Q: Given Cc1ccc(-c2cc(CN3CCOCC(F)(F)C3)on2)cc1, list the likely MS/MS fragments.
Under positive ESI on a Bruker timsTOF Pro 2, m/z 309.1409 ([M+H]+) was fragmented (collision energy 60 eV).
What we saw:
s (>30%): [91.0550 [C4H8FO+], 106.0470 [C4H6F2N+], 150.0730 [C6H10F2NO+]]
m (5-30%): [115.0549 [C6H8FO+], 120.0624 [C5H8F2N+], 119.0499, 118.0654 [C8H8N+], 141.0707]
